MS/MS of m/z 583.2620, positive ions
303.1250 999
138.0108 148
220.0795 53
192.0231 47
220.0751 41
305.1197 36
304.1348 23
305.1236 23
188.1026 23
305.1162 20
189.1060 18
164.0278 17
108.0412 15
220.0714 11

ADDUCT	[2M+Na]+
FORMULA	C13H20N4OS
SMILES	C1(CNC(=O)C(C)Sc2nncn2C)(C2CC2)CC1
INSTRUMENT	Bruker timsTOF Pro 2
COLLISION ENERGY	60 eV
CCS	238.7
